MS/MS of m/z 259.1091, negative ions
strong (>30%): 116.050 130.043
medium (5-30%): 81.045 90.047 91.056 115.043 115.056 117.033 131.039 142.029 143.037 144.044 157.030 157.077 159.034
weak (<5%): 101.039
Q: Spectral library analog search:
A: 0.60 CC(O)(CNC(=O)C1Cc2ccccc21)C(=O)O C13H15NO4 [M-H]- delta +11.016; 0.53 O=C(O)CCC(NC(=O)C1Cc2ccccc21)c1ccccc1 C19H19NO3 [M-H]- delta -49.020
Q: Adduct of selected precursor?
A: [M-H]-
Q: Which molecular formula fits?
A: C14H16N2O3
Q: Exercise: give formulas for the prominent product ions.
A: 144.044 C9H6NO-, 131.039 C8H5NO-, 130.043 C9H6O-, 117.033 C8H5O-, 116.050 C8H6N-, 91.056 C7H7-, 90.047 C7H6-, 81.045 C4H5N2-
Q: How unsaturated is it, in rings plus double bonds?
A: 8
Q: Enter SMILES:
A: Cc1noc(C)c1N(C)Cc1ccccc1C(=O)O
Q: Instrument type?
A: Bruker timsTOF Pro 2
Q: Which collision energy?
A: 60 eV
Q: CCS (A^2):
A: 160.3
